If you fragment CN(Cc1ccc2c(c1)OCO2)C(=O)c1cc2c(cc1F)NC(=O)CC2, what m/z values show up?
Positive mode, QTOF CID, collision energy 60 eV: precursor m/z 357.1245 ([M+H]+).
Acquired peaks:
m/z	Height	ion
77.0394	18
79.0544	5	C6H7+
105.0336	9	C7H5O+
135.0447	100
192.0471	4	C10H7FNO2+
CCS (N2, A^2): 185.7
